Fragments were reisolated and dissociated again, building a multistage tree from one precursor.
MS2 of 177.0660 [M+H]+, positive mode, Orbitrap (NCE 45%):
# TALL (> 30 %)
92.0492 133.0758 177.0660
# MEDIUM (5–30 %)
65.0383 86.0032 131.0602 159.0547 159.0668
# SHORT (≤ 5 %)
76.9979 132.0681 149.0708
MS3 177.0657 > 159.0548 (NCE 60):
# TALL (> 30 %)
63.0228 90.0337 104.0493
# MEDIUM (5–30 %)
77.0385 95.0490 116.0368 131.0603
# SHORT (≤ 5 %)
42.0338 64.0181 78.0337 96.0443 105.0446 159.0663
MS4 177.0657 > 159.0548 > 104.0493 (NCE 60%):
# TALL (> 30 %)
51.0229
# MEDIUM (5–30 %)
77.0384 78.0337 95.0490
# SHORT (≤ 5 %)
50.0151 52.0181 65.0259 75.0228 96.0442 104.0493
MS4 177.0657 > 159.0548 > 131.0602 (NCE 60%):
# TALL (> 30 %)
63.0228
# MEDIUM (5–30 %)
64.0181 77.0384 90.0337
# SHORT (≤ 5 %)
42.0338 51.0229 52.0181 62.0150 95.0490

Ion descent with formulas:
C9H9N2O2+ -(H2O)-> C9H7N2O+ -(C2HNO)-> C7H6N+
C9H9N2O2+ -(H2O)-> C9H7N2O+ -(CO)-> C8H7N2+
Formula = C9H8N2O2
Smiles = Cc1nc2ccc(C(=O)O)cc2[nH]1
